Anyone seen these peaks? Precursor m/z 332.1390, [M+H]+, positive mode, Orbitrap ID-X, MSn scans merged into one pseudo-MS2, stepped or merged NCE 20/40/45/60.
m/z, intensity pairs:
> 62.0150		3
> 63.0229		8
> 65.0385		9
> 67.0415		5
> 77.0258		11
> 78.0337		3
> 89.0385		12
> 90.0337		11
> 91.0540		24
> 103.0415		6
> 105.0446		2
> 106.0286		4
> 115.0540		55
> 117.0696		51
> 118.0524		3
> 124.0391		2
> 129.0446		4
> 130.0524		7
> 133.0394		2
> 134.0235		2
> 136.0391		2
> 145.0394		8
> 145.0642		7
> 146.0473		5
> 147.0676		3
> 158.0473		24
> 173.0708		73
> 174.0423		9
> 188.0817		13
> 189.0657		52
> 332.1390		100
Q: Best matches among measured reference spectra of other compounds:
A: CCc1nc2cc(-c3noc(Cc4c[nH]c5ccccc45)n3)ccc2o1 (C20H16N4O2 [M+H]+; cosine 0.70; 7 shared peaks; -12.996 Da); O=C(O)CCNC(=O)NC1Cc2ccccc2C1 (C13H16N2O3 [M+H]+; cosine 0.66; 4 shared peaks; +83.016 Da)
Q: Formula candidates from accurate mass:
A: C20H17N3O2 (-1.1 ppm), C9H22FN5O5S (-2.6 ppm), C13H17N9S (-3.1 ppm), C10H26N3O5PS (-4.1 ppm); 29 CHNOPSFCl formulas within 5 ppm
Q: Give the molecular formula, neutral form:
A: C20H17N3O2
Q: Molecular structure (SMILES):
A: c1(-c2ccc3oc(CC)nc3c2)noc(C2(c3ccccc3)CC2)n1
